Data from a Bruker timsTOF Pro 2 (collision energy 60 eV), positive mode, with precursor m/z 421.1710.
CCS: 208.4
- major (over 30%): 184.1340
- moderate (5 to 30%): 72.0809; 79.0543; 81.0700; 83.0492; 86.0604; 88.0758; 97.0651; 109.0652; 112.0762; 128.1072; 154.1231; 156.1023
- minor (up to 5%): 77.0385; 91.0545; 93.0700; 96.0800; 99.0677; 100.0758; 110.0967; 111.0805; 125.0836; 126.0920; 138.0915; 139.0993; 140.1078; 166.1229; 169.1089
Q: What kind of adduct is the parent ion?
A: [M+H]+
Q: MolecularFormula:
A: C20H25FN4O3S
Q: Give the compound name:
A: 5-({3,8-dioxa-11-azaspiro[5.6]dodecan-11-yl}methyl)-N-[(4-fluorophenyl)methyl]-1,3,4-thiadiazole-2-carboxamide
Q: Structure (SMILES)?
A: O=C(NCc1ccc(F)cc1)c1nnc(CN2CCOCC3(CCOCC3)C2)s1
